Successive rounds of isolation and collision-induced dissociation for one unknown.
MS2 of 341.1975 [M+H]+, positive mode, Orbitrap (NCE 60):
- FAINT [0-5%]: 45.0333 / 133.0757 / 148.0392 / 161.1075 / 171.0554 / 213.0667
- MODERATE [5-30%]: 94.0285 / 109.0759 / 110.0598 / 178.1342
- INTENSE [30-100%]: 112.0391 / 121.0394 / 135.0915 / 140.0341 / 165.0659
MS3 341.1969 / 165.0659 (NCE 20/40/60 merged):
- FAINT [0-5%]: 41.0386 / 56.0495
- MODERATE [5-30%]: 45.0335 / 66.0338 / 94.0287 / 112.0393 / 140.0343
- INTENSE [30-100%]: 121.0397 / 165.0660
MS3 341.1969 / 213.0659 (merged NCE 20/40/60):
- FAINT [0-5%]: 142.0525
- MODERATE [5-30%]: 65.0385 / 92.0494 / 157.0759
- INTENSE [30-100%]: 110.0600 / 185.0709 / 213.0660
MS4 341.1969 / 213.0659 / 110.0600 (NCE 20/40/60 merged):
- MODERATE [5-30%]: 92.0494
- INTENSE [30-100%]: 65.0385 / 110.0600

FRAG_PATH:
C19H25N4O2+, minus C11H16N2 gives C8H9N2O2+
C19H25N4O2+, minus C7H16N2 gives C12H9N2O2+
formula	C19H24N4O2
smiles	Cc1ccnc(N2CCN(C(=O)c3cccc(OC(C)C)n3)CC2)c1
